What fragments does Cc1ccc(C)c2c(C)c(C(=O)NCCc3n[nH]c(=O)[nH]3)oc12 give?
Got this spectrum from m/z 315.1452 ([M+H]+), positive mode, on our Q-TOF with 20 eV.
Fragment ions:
112.0509 10 C4H6N3O+
155.0566 31 C5H7N4O2+
187.0755 100 C12H11O2+
198.0899 2 C13H12NO+
204.1028 8 C12H14NO2+
297.1364 3 C16H17N4O2+
315.1455 19 C16H19N4O3+
CCS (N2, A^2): 182.0
